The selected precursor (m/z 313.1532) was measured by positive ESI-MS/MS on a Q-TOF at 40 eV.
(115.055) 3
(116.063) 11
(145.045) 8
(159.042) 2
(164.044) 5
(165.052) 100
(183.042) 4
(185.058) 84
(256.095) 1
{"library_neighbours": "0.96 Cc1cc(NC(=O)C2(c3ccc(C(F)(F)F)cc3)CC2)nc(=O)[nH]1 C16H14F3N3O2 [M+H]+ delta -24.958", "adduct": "[M+H]+", "candidate_formulas": "C14H24F3O2P (-2.2 ppm), C16H19F3N2O (+3.1 ppm), C10H21FN4O6 (+4.5 ppm), C19H18F2N2 (+6.8 ppm), C13H20N4O5 (+8.2 ppm); 35 CHNOPSFCl formulas within 10 ppm", "formula": "C16H19F3N2O", "fragments": "185.058 C10H8F3+; 183.042 C10H6F3+; 145.045 C10H6F+", "groups": "amide; secondary amine; benzene ring; piperazine; trifluoromethyl", "smiles": "CC1CN(C(=O)C2(c3cccc(C(F)(F)F)c3)CC2)CCN1"}
